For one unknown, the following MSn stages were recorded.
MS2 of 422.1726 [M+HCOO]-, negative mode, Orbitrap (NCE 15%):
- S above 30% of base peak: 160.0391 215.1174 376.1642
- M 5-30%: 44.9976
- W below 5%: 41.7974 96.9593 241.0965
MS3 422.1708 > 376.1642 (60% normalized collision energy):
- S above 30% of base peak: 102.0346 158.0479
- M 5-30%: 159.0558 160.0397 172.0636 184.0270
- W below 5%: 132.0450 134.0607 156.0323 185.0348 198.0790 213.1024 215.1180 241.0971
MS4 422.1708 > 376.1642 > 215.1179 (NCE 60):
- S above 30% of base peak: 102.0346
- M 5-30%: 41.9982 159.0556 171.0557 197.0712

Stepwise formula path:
C23H24N3O5- -(CH2O2)-> C22H22N3O3- -(C9H7NO2)-> C13H15N2O-
{"formula": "C22H23N3O3", "smiles": "O=c1c2ccccc2c(CC(=O)NCC(=O)c2ccccc2)nn1CC(C)C", "name": "EiM08-38448"}
